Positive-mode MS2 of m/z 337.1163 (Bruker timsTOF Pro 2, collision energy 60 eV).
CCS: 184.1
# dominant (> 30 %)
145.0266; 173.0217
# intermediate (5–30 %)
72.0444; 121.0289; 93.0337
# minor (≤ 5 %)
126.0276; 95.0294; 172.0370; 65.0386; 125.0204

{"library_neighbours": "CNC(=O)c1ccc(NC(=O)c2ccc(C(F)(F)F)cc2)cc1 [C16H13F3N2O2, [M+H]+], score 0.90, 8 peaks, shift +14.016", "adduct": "[M+H]+", "neutral_mass": "336.1086", "formula": "C17H15F3N2O2", "smiles": "CN(C)C(=O)c1ccc(NC(=O)c2ccc(C(F)(F)F)cc2)cc1"}
